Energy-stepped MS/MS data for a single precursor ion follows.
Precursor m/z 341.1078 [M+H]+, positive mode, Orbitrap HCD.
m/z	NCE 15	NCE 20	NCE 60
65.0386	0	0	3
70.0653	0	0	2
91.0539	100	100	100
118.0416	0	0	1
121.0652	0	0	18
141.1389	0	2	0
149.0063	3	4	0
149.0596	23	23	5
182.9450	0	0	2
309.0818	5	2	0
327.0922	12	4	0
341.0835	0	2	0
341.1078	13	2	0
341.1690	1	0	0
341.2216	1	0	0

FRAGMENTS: 327.0922 C16H15N4O2S+, 149.0596 C9H9O2+, 121.0652 C8H9O+, 91.0539 C7H7+
FORMULA: C17H16N4O2S
SMILES: COC(=O)c1ccc(CSc2nnnn2Cc2ccccc2)cc1
